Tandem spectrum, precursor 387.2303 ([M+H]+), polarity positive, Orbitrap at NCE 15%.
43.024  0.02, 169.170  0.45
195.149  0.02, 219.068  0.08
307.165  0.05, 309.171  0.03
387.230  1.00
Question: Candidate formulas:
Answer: C20H27FN6O (0.0 ppm), C17H36F2N2OS2 (-1.8 ppm), C17H33F3N2O2S (+4.0 ppm); 32 CHNOPSFCl formulas within 5 ppm
Question: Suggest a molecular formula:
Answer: C20H27FN6O
Question: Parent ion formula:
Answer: C20H28FN6O+
Question: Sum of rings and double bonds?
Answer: 10
Question: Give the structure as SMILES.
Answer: CN1CCC(C2CCN(C(=O)NCc3nc(-c4ccc(F)cc4)n[nH]3)C2)CC1
